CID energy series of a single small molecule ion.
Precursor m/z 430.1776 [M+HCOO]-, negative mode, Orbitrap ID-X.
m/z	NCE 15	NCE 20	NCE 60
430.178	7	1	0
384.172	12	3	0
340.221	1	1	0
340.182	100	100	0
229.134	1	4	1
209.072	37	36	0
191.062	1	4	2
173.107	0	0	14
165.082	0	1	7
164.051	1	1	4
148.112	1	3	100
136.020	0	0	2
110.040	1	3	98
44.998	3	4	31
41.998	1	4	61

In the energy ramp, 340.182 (C20H23FN3O-) starts as the base peak and 148.112 (C10H14N-) ends as it.
FRAGMENTS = 384.172 C21H23FN3O3-, 340.182 C20H23FN3O-, 173.107 C11H13N2-, 148.112 C10H14N-, 110.040 C6H5FN-, 44.998 CHO2-, 41.998 CNO-
FORMULA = C21H24FN3O3
SMILES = CC(C)(C)c1ccc(NC(=O)NCC2CN(c3ccc(F)cc3)C(=O)O2)cc1
